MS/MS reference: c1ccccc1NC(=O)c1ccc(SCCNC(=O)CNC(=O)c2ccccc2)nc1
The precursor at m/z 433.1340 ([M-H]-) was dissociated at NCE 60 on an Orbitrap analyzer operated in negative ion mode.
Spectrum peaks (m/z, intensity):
93.045 21
110.007 100
116.050 4
160.040 7
212.083 18
229.044 73
